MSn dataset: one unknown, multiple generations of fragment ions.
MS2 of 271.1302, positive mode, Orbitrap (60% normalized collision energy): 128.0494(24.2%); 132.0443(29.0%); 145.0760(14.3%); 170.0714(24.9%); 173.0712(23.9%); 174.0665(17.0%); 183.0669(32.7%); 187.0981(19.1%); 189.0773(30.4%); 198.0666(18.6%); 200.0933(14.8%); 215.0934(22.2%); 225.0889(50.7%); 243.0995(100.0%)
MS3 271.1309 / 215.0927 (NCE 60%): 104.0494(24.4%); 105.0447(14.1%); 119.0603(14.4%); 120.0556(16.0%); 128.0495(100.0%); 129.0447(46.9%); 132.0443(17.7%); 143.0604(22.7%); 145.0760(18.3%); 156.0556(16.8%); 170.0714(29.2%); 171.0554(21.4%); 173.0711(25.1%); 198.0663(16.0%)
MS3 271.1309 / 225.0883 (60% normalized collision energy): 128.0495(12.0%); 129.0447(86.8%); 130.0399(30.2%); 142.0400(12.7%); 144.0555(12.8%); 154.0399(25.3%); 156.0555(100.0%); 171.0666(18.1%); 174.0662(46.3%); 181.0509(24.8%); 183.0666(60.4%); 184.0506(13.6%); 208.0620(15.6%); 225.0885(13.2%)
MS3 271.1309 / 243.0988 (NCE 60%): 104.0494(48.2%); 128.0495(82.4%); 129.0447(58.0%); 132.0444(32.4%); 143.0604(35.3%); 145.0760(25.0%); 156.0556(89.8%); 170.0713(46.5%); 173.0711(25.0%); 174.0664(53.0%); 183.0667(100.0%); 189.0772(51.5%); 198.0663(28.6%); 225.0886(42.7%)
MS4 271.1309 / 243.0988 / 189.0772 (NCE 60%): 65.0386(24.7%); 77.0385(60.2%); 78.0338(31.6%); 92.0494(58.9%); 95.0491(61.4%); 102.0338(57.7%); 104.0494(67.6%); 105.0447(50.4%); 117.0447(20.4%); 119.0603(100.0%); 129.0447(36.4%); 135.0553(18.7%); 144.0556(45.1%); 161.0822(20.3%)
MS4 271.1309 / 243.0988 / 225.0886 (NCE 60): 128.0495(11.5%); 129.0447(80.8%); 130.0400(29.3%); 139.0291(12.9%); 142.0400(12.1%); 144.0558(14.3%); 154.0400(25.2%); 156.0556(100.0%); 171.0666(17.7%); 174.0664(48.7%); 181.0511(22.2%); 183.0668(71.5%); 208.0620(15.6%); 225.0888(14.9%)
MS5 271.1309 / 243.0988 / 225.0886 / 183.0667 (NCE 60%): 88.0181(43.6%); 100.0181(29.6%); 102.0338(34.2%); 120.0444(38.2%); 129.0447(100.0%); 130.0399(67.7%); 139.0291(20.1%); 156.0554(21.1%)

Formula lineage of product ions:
C13H15N6O+, minus C2H4N2 gives C11H11N4O+
C13H15N6O+, minus C2H6O gives C11H9N6+
C13H15N6O+, minus C2H4 gives C11H11N6O+, minus C2H2N2 gives C9H9N4O+
C13H15N6O+, minus C2H4 gives C11H11N6O+, minus H2O gives C11H9N6+, minus CH2N2 gives C10H7N4+
Adduct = [M+H]+
Formula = C13H14N6O
Name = voxtalisib
Smiles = CCn1c(=O)c(-c2ccn[nH]2)cc2c(C)nc(N)nc21
